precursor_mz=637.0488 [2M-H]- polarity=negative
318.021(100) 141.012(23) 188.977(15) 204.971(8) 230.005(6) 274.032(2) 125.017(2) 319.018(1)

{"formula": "C12H14ClNO5S", "precursor_ion": "C24H27Cl2N2O10S2-", "fragments": "318.021 C12H13ClNO5S-; 230.005 C9H9ClNO2S-; 188.977 C7H6ClO2S-", "smiles": "O=C(O)C1COCCN1S(=O)(=O)c1cc(Cl)ccc1C", "name": "4-(5-chloro-2-methylbenzenesulfonyl)morpholine-3-carboxylic acid", "instrument": "Bruker timsTOF Pro 2", "collision_energy": "20/40/60 eV combined", "ccs": "223.9"}
